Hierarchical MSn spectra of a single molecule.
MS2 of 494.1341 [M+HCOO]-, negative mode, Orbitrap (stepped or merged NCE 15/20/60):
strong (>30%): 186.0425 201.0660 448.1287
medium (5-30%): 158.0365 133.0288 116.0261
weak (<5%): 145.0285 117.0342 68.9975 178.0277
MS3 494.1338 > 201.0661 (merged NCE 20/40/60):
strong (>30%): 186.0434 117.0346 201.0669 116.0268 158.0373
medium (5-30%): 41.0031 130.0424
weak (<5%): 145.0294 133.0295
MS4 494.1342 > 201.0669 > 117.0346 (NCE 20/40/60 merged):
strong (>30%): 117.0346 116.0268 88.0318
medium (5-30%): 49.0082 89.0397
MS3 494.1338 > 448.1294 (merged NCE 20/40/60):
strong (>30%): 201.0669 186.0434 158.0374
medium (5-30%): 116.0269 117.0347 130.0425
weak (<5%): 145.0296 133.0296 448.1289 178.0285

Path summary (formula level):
C23H20F4N3O5- -(CH2O2)-> C22H18F4N3O3-
formula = C22H19F4N3O3
smiles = COc1ccc(-c2ccc(=O)n(CCCC(=O)Nc3ccc(F)c(C(F)(F)F)c3)n2)cc1
